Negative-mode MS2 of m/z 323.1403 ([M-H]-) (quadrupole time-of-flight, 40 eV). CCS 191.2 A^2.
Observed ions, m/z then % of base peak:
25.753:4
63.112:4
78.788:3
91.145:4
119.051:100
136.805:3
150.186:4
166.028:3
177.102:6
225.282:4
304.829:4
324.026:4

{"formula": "C19H20N2O3", "groups": "amide; benzene ring", "smiles": "Cc1cccc(C(=O)NCCNC(=O)C2COc3ccccc32)c1"}
